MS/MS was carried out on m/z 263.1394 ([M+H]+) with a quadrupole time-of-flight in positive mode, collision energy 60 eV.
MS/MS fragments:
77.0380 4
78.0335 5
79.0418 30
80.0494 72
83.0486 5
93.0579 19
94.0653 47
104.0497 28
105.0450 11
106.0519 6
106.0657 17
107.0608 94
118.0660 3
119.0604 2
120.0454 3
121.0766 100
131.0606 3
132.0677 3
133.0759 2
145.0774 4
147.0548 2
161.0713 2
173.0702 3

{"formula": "C14H18N2O3", "smiles": "COC(=O)CC(NC(=O)C1CC1C)c1ccncc1", "name": "methyl 3-[(2-methylcyclopropyl)formamido]-3-(pyridin-4-yl)propanoate"}
